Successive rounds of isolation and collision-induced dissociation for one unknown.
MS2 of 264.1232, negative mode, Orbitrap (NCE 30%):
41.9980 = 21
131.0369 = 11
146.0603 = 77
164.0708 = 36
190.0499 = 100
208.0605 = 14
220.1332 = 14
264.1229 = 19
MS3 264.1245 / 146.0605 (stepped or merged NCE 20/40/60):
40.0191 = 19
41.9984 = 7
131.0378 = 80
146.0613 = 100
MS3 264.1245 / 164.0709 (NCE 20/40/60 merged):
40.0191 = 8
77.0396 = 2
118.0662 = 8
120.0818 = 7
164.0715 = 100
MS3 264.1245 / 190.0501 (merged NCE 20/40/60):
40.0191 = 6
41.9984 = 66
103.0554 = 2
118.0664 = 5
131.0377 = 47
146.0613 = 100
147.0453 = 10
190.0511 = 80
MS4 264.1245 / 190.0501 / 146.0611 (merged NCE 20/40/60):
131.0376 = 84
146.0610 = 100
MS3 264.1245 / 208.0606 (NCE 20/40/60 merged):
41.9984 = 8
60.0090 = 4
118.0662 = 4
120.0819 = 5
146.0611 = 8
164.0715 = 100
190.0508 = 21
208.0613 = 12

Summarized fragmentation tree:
C14H18NO4-, minus C5H10O3 gives C9H8NO-
C14H18NO4-, minus C5H8O2 gives C9H10NO2-
C14H18NO4-, minus C4H10O gives C10H8NO3-, minus CO2 gives C9H8NO-
C14H18NO4-, minus C4H8 gives C10H10NO4-
ADDUCT	[M-H]-
FORMULA	C14H19NO4
SMILES	CC(NC(=O)OC(C)(C)C)c1cccc(C(=O)O)c1
NAME	(S)-3-(1-TERT-BUTOXYCARBONYLAMINO-ETHYL)-BENZOIC ACID
